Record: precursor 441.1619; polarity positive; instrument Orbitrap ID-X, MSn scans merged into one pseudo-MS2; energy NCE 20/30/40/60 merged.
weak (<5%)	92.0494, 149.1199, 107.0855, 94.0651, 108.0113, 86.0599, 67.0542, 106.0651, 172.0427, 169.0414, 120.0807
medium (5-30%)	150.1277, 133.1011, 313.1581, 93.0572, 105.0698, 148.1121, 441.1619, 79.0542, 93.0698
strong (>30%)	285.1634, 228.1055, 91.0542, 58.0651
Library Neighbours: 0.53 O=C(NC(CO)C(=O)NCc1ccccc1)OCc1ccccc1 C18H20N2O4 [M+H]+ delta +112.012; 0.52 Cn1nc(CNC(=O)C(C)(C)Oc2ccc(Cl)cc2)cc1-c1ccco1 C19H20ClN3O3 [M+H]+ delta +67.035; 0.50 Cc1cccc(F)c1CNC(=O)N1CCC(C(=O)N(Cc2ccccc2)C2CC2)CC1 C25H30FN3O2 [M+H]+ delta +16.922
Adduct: [M+H]+
Candidate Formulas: C21H29ClN2O4S (+2.2 ppm), C11H28Cl2F2N10S (-4.1 ppm), C15H30F2O10S (+4.2 ppm); 122 CHNOPSFCl formulas within 5 ppm
Formula: C21H29ClN2O4S
Fragments: 285.1634 C14H25N2O2S+; 228.1055 C11H18NO2S+; 150.1277 C10H16N+; 133.1011 C10H13+; 58.0651 C3H8N+
Smiles: CC(C)(Oc1ccc(Cl)cc1)C(=O)NC1C2CC3CC1CC(NS(C)(=O)=O)(C3)C2
